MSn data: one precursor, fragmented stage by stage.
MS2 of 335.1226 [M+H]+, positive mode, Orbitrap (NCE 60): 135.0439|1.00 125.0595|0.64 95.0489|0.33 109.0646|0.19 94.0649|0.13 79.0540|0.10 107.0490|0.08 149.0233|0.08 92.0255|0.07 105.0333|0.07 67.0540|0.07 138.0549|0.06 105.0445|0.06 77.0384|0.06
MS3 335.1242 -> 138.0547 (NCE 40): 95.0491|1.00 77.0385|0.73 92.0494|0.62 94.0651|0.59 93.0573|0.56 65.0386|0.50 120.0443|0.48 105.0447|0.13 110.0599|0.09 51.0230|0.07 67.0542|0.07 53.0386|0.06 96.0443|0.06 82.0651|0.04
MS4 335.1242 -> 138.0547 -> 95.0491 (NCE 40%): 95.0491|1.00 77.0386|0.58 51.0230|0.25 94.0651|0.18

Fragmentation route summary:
C16H19N2O6+ -(C9H11NO4)-> C7H8NO2+ -(CHNO)-> C6H7O+
Formula: C16H18N2O6
Class: Organic acids and derivatives > Carboxylic acids and derivatives > Amino acids, peptides, and analogues
Smiles: COc1cccc(C(=O)NC2CC(N)(C(=O)O)C3C(C(=O)O)C23)c1
Name: (1S,2S,4S,5R,6S)-2-amino-4-((3-methoxybenzene-1-carbonyl)amino)bicyclo(3.1.0)hexane-2,6-dicarboxylic acid
